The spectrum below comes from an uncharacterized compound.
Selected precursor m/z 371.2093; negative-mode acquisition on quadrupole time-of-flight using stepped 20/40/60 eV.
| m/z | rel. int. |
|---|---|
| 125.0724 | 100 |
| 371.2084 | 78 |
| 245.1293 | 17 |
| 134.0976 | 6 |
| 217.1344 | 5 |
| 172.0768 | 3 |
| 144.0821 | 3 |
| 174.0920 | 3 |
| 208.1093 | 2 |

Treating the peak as [M-H]- leaves a neutral of 371.2093 + 1.0073 = 372.2166 Da.
Taking C20H28N4O3 from the 49 candidates at 10 ppm (+1.2 ppm error, RDBE 9).
Consistent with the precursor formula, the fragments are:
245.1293 C14H17N2O2-, loss of C6H10N2O
217.1344 C13H17N2O-, loss of C7H10N2O2
172.0768 C11H10NO-, loss of C9H17N3O2
134.0976 C9H12N-, loss of C11H15N3O3
125.0724 C6H9N2O-, loss of C14H18N2O2
Substructures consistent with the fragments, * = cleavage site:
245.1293 *C(=O)CN(C)CC(=O)Nc1c(C)cc(C)cc1C
217.1344 *CN(C)CC(=O)Nc1c(C)cc(C)cc1C
134.0976 *Nc1c(C)cc(C)cc1C
125.0724 *Nc1cc(C(C)C)no1
The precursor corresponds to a C20H28N4O3 species with structure Cc1cc(C)c(NC(=O)CN(C)CC(=O)Nc2cc(C(C)C)no2)c(C)c1.
